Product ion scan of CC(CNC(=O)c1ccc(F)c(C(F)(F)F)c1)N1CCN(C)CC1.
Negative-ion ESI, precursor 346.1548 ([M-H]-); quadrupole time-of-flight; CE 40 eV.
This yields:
m/z 163.017|100 C7H3F4-, 143.012|14 C7H2F3-.
